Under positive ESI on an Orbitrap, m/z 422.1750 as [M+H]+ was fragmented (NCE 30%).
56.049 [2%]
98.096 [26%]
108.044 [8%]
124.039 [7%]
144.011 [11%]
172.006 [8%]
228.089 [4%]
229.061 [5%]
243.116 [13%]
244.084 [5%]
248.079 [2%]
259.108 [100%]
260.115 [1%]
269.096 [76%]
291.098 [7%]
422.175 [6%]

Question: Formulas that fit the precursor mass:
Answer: C20H27N3O5S (+1.4 ppm), C14H28N7O4PS (+3.8 ppm), C13H30ClF2N7S2 (+3.9 ppm); 71 CHNOPSFCl formulas within 5 ppm
Question: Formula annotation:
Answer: C20H27N3O5S
Question: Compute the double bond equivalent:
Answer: 9
Question: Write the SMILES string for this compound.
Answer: COc1ccc(OC)c(NC(=O)c2cc(S(=O)(=O)N3CCCC(C)C3)cn2C)c1
